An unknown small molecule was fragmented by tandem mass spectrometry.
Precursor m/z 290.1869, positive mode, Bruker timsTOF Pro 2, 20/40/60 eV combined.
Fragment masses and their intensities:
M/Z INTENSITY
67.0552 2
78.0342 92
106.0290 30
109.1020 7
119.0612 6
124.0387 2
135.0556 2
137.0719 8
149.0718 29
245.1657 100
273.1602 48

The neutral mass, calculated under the [M+H]+ assumption, is 290.1869 - 1.0073 = 289.1796 Da.
9 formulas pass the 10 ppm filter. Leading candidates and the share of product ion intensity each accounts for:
C9H23N9S -0.3 ppm, 46%
C16H23N3O2 +2.1 ppm, 99%
C11H23F4N3O +6.6 ppm, 45%
C9H20FN9O +7.4 ppm, 79%
Formula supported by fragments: C16H23N3O2, +2.1 ppm, RDBE 7.
Going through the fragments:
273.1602 C16H21N2O2+, loss of ammonia (H3N)
245.1657 C15H21N2O+, loss of formamide (or NH3 + CO) (CH3NO)
149.0718 C8H9N2O+, loss of C8H15NO
106.0290 C6H4NO+, loss of C10H20N2O
78.0342 C5H4N+, loss of C11H20N2O2
Pretty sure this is NC(=O)CN(CCC1CCCCC1)C(=O)c1ccccn1 - formula checks out as C16H23N3O2.
